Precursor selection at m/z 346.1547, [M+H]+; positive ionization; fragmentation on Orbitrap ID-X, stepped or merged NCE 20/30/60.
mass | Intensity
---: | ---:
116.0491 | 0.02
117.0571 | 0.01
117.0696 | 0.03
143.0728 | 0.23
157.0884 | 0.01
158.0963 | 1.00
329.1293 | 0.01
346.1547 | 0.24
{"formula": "C21H19N3O2", "smiles": "Cn1cc(CCNC(=O)c2cc(=O)[nH]c3ccccc23)c2ccccc21"}
